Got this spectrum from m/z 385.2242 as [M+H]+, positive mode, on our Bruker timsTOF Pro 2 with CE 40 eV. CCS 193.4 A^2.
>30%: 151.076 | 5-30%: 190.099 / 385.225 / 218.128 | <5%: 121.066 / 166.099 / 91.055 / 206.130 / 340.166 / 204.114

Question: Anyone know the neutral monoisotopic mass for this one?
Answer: 384.2161
Question: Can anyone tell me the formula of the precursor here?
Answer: C21H29N4O3+
Question: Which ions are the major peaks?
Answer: 218.128 C12H16N3O+, 190.099 C10H12N3O+, 166.099 C8H12N3O+, 151.076 C9H11O2+, 121.066 C8H9O+, 91.055 C7H7+
Question: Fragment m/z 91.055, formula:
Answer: C7H7+
Question: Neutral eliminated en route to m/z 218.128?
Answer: C9H13NO2
Question: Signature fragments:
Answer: 91.055 = benzyl/tropylium
Question: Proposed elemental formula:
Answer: C21H28N4O3
Question: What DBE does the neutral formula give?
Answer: 10
Question: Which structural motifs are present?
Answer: amide, methoxy, tertiary amine, aniline nitrogen, benzene ring, pyridine, pyrrolidine
Question: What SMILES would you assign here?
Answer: COc1cc(CN2CCC(Nc3ccc(C(=O)N(C)C)cn3)C2)cc(OC)c1
Question: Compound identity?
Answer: 6-({1-[(3,5-dimethoxyphenyl)methyl]pyrrolidin-3-yl}amino)-N,N-dimethylpyridine-3-carboxamide
